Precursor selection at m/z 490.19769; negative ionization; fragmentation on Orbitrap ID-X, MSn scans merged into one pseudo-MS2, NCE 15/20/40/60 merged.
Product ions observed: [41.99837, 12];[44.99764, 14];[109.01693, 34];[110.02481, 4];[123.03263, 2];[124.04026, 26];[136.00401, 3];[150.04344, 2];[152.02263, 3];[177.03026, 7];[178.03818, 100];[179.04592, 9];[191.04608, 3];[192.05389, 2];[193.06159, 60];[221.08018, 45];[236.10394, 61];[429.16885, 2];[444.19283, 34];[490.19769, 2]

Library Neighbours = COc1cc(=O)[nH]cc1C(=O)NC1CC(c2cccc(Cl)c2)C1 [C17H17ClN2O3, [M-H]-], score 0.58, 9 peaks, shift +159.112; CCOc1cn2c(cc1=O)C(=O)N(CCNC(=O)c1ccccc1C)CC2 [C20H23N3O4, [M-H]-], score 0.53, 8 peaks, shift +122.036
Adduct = [M+HCOO]-
Neutral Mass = 445.2002
Candidate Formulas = C21H27F4N3O3 (+1.4 ppm), C26H27N3O4 (-1.5 ppm), C11H25F6N9O3 (+2.3 ppm), C26H30ClF2NO (+2.4 ppm), C14H33ClFN9S2 (+4.9 ppm); 73 CHNOPSFCl formulas within 5 ppm
Formula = C26H27N3O4
Diagnostic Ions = 41.99837 = cyanate
Rdbe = 15
Smiles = COc1cn2c(cc1=O)C(=O)N(CCNC(=O)CC(c1ccccc1)c1ccccc1)CC2
